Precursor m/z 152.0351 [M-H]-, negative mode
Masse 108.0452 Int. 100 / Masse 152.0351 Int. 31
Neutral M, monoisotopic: 153.0426. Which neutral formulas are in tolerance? C5H9F2NS (0.0 ppm), C7H7NO3 (-1.4 ppm). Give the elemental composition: C7H7NO3. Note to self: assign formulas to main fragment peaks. 108.0452 C6H6NO-. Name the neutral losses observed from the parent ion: CO2 (carbon dioxide) to 108.0452. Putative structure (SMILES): Cc1cc[nH]c(=O)c1C(=O)O. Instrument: Orbitrap ID-X. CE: NCE 20%.
